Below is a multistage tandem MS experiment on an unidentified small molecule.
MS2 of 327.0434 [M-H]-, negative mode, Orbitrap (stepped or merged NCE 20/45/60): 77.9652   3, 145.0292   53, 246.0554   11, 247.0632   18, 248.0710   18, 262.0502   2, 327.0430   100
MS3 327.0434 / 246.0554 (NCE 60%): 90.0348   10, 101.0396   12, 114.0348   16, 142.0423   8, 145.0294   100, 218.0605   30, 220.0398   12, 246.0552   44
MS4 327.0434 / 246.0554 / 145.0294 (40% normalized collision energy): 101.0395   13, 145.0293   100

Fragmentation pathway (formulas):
C16H11N2O4S-, minus H3NO2S gives C16H8NO2-
1. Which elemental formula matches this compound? C16H12N2O4S
2. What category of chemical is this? Benzenoids > Naphthalenes > Naphthoquinones
3. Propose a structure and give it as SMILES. NS(=O)(=O)c1ccc(NC2=CC(=O)c3ccccc3C2=O)cc1
